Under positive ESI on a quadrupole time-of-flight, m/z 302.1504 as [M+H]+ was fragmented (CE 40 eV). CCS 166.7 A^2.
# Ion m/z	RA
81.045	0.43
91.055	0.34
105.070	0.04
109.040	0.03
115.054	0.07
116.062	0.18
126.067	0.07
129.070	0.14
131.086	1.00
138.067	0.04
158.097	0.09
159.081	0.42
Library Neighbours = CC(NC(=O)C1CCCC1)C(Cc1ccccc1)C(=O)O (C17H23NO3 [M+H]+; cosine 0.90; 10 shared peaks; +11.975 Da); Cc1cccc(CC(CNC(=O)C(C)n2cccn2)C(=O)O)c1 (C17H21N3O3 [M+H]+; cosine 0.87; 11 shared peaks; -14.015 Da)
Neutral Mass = 301.1426
Formula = C16H19N3O3
Smiles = Cc1cccc(CC(CNC(=O)Cn2cccn2)C(=O)O)c1
